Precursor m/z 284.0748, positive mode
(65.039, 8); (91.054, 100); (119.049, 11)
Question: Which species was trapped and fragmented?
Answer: [M+H-NH3]+
Question: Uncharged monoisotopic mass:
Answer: 300.0932
Question: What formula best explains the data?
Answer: C16H16N2O2S
Question: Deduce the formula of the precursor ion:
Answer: C16H14NO2S+
Question: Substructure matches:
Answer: amide, benzene ring, thiophene
Question: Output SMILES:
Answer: Cc1ccccc1C(=O)Nc1sc2c(c1C(N)=O)CCC2
Question: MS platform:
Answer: Bruker timsTOF Pro 2
Question: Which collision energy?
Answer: 60 eV
Question: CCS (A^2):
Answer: 163.6
